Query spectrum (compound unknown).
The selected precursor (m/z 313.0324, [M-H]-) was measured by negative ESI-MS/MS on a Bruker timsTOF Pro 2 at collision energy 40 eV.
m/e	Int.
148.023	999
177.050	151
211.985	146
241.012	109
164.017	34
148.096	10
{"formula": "C12H14N2O4S2", "smiles": "Cc1nc2ccc(S(=O)(=O)N(C)C(C)C(=O)O)cc2s1"}
